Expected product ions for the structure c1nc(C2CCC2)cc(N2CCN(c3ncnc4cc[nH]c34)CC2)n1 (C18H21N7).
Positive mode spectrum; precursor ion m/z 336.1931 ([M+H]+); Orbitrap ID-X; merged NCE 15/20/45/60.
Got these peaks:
[122.071, 0.033] [C6H8N3+]  [134.071, 0.042] [C7H8N3+]  [143.060, 0.038] [C9H7N2+]  [148.087, 0.372] [C8H10N3+]  [150.102, 0.033] [C8H12N3+]  [161.082, 0.427] [C8H9N4+]  [174.102, 0.371] [C10H12N3+]  [176.118, 0.156] [C10H14N3+]  [187.098, 0.229] [C10H11N4+]  [202.134, 0.141] [C12H16N3+]  [308.162, 0.033] [C16H18N7+]  [336.193, 1.000] [C18H22N7+]
